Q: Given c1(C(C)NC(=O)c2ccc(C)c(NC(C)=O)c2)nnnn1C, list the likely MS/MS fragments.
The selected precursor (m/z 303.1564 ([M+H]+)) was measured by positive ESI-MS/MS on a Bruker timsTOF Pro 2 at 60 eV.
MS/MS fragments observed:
<pre>
77.039[1.00];
79.054[0.83];
106.065[0.76];
148.076[0.29];
107.049[0.18];
120.081[0.14];
103.053[0.11];
91.054[0.08];
176.070[0.07];
133.052[0.07];
105.057[0.06];
80.050[0.05];
93.070[0.04];
118.065[0.04];
105.071[0.03];
92.049[0.03]
</pre>
